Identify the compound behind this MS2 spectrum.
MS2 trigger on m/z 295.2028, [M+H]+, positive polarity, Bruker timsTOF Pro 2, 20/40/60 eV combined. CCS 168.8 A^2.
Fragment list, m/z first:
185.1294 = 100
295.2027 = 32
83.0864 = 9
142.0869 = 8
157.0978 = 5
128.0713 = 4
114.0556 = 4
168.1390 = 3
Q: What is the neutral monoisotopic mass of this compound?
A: 294.1943
Q: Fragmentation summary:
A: 185.1294 C9H17N2O2+; 168.1390 C10H18NO+; 157.0978 C7H13N2O2+; 142.0869 C7H12NO2+; 128.0713 C6H10NO2+; 114.0556 C5H8NO2+; 83.0864 C6H11+
Q: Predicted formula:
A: C16H26N2O3
Q: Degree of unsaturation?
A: 5
Q: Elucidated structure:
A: O=C1OCCC1N1CCCN(C(=O)CC2CCCC2)CC1
Q: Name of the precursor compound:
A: 3-[4-(2-cyclopentylacetyl)-1,4-diazepan-1-yl]oxolan-2-one
